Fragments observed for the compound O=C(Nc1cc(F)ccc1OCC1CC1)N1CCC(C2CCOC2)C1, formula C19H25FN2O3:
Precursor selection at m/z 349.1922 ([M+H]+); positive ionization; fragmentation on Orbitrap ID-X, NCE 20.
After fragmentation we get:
55.0542:156[C4H7+] 98.0599:47[C5H8NO+] 123.0802:32[C8H11O+] 140.1068:435[C8H14NO+] 142.1224:283[C8H16NO+] 150.0912:22[C9H12NO+] 168.1018:949[C9H14NO2+] 186.1123:848 187.0753:42 196.1695:64 295.1452:999[C15H20FN2O3+] 349.1909:221[C19H26FN2O3+]
